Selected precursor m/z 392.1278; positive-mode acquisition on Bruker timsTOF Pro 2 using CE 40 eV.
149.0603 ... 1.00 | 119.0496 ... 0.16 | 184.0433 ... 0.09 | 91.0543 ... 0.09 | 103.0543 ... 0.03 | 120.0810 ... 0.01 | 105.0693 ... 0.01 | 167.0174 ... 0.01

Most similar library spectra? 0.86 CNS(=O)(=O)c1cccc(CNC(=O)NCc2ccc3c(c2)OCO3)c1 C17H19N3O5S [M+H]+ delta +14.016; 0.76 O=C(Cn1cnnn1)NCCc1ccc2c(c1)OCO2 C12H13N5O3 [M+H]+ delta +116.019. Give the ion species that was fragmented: [M+H]+. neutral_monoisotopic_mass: 391.1202. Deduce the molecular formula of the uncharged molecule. C18H21N3O5S. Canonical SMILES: CC(NC(=O)NCCc1ccc2c(c1)OCO2)c1cccc(S(N)(=O)=O)c1.
